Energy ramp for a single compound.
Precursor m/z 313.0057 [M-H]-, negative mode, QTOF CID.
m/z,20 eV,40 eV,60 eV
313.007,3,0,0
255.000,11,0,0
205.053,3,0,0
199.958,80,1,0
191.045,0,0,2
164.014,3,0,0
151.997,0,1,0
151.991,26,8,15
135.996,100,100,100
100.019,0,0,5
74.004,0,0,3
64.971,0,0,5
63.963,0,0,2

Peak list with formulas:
255.000 C10H8ClN2O2S-, 199.958 C7H3ClNO2S-, 135.996 C7H3ClN-
What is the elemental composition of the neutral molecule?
C12H11ClN2O4S
Translate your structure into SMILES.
c1c(Cl)ccc(S(=O)(=O)N(CC=C)CC(=O)O)c1C#N
